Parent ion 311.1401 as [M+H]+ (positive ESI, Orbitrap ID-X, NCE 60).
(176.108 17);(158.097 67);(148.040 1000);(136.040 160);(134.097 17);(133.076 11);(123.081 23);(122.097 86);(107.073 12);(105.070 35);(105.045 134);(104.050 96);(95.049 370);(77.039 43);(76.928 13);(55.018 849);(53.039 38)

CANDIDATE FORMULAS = C15H25ClF2S (-1.7 ppm), C18H18N2O3 (+3.5 ppm), C16H15FN6 (-4.5 ppm); 19 CHNOPSFCl formulas within 5 ppm
FORMULA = C18H18N2O3
PRECURSOR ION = C18H19N2O3+
DIAGNOSTIC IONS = 77.039 = phenyl
RDBE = 11
SMILES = Cc1cc(C)cc(NC(=O)CCn2c(=O)oc3ccccc32)c1
